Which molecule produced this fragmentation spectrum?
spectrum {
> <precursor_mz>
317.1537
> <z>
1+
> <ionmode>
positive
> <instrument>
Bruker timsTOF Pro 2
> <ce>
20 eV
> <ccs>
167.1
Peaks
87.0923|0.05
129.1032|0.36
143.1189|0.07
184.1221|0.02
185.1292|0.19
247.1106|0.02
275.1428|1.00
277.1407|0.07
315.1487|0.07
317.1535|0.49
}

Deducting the [M+H]+ adduct from the precursor gives 317.1537 - 1.0073 = 316.1464 Da.
Of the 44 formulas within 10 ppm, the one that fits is C14H24N2O4S (+2.4 ppm, RDBE 4).
Key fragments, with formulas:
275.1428 C12H23N2O3S+, loss of ketene (C2H2O)
185.1292 C9H17N2O2+, loss of C5H8O2S
143.1189 C7H15N2O+, loss of C7H10O3S
129.1032 C6H13N2O+, loss of C8H12O3S
87.0923 C4H11N2+, loss of C10H14O4S
Record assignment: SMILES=CC(=O)N1CCN(C(=O)C(C)S(=O)(=O)C2CCCC2)CC1; formula=C14H24N2O4S
